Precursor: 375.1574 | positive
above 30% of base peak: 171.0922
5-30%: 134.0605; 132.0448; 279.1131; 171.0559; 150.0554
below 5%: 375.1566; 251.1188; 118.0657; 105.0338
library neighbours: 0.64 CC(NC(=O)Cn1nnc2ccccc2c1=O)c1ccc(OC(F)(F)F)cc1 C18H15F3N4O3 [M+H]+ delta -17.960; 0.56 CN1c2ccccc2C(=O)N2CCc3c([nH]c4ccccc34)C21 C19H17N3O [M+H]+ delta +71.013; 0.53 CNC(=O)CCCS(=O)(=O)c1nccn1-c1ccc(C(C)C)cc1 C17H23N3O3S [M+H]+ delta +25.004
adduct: [M+H]+
formula: C20H18N6O2
fragments: 171.0922 C11H11N2+, 134.0605 C8H8NO+, 132.0448 C8H6NO+
smiles: N(Cc1ccccc1Cn1cccn1)C(=O)Cn1nnc2ccccc2c1=O
instrument: Bruker timsTOF Pro 2
collision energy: 20 eV
ccs: 181.7
